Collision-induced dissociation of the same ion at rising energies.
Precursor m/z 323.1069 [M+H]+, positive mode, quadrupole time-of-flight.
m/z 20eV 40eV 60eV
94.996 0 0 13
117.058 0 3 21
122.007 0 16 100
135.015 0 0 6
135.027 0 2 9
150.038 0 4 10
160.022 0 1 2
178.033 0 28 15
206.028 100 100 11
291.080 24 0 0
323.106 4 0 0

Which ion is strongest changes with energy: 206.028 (C10H8NO2S+) at the low end, 122.007 (C6H4NS+) at the high end.
Identify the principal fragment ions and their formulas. 291.080 C14H15N2O3S+, 206.028 C10H8NO2S+, 178.033 C9H8NOS+, 150.038 C8H8NS+, 122.007 C6H4NS+, 117.058 C8H7N+
What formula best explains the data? C15H18N2O4S
Any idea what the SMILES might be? COC(=O)C(C)CNC(=O)c1ccc2c(c1)NC(=O)C(C)S2
